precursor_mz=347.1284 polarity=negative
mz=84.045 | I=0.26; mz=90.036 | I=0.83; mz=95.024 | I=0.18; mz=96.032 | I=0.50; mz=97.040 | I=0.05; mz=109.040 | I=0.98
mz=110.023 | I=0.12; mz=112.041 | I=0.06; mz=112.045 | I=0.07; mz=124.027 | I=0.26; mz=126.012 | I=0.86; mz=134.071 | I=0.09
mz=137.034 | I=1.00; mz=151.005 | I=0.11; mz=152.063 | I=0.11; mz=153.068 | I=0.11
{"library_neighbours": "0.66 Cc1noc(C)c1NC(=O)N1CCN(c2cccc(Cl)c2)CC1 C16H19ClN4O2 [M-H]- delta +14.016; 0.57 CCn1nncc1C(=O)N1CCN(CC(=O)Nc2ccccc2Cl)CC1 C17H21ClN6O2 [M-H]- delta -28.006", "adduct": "[M-H]-", "formula": "C17H21ClN4O2", "fragments": "153.068 C7H9N2O2-, 137.034 C6H5N2O2-, 126.012 C6H5ClN-, 110.023 C5H4NO2-, 109.040 C5H5N2O-, 95.024 C4H3N2O-, 90.036 C6H4N-, 84.045 C4H6NO-", "rdbe": "9", "smiles": "CCc1onc(C)c1NC(=O)N1CCN(c2ccccc2Cl)CC1", "instrument": "Bruker timsTOF Pro 2", "collision_energy": "60 eV", "ccs": "187.9"}
